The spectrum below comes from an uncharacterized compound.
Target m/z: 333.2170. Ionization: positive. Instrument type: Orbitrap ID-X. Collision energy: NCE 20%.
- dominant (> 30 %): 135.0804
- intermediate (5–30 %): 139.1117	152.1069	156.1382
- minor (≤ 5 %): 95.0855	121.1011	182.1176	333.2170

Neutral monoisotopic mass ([M+H]+): 333.2170 - 1.0073 = 332.2097 Da
Searched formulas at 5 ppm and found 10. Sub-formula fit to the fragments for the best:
C19H28N2O3 -0.8 ppm, 100%
C13H29N6O2P +2.3 ppm, 100%
C12H28N8OS -2.9 ppm, 99%
C12H25FN8O2 +3.8 ppm, 100%
Tie-break: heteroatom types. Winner C19H28N2O3 (-0.8 ppm, RDBE 7); runner-up C13H29N6O2P needs more element kinds.
MS2 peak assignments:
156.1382 C9H18NO+, loss of C10H11NO2
152.1069 C9H14NO+, loss of C10H15NO2
139.1117 C9H15O+, loss of C10H14N2O2
135.0804 C9H11O+, loss of C10H18N2O2
For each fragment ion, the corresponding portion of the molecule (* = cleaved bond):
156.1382 *NC1CCCC12CCOCC2
139.1117 *C1CCCC12CCOCC2
135.0804 *Cc1ccc(C)c(OC)c1
Annotation: COc1cc(CNC(=O)NC2CCCC23CCOCC3)ccc1C, C19H28N2O3
